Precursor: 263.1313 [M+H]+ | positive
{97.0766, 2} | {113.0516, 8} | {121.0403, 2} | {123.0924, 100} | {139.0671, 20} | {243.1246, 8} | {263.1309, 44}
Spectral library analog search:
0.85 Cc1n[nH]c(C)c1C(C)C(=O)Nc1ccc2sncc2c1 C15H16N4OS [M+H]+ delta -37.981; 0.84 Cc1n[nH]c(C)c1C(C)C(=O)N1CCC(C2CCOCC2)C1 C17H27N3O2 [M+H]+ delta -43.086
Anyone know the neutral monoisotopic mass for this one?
262.1230
Which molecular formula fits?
C13H15FN4O
Precursor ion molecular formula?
C13H16FN4O+
What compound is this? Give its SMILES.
Cc1cc(C)n(C(C)C(=O)Nc2ccncc2F)n1
Instrument:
Bruker timsTOF Pro 2
Collision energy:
20 eV
